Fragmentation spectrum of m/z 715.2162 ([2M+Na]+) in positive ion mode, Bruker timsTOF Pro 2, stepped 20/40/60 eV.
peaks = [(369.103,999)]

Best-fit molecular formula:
C18H16F2N2O3
